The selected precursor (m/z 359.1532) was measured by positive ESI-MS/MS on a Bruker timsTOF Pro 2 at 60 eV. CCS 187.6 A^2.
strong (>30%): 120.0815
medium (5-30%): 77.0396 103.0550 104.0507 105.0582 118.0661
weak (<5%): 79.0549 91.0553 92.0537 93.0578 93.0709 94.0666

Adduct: [M+H]+
Formula: C20H23ClN2O2
Groups: amide; aniline nitrogen; benzene ring; piperidine; aryl chloride
Smiles: CN(CC(=O)N1CCC(Oc2ccccc2Cl)CC1)c1ccccc1
Name: 1-[4-(2-chlorophenoxy)piperidin-1-yl]-2-[methyl(phenyl)amino]ethan-1-one
